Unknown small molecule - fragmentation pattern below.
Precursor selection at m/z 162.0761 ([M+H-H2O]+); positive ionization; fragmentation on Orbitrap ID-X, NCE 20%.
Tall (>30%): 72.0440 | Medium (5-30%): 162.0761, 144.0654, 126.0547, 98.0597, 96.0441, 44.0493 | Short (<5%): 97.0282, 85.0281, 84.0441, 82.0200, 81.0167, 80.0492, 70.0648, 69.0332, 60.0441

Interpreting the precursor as [M+H-H2O]+ gives M = 162.0761 + 17.0033, i.e. 179.0794 Da.
Exam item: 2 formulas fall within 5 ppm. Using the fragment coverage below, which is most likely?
C6H13NO5 +0.1 ppm, 82%
Most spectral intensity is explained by C6H13NO5; it sits at +0.1 ppm with RDBE 1.
Breaking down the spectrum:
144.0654 C6H10NO3+, loss of water (H2O)
126.0547 C6H8NO2+, loss of two waters (H4O2)
98.0597 C5H8NO+, loss of CH4O3
96.0441 C5H6NO+, loss of CH6O3
84.0441 C4H6NO+, loss of C2H6O3
72.0440 C3H6NO+, loss of C3H6O3
60.0441 C2H6NO+, loss of C4H6O3
44.0493 C2H6N+, loss of C4H6O4
Which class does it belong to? Organic oxygen compounds > Organooxygen compounds > Carbohydrates and carbohydrate conjugates
List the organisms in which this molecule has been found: Escherichia coli
The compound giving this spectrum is D-Galactosamine, C6H13NO5, SMILES NC1C(O)OC(CO)C(O)C1O.
